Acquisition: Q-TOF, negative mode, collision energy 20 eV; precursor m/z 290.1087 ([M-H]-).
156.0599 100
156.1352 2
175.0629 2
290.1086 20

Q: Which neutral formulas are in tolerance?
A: C10H18FN5O2S (-1.9 ppm), C13H17N5OS (+2.0 ppm), C14H18N3O2P (+7.9 ppm); 26 CHNOPSFCl formulas within 10 ppm
Q: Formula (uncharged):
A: C13H17N5OS
Q: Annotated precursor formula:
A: C13H16N5OS-
Q: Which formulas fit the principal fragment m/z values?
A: 156.0599 C6H10N3S-
Q: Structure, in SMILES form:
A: CC(C)(C)c1nsc(NC(=O)NCc2cccnc2)n1
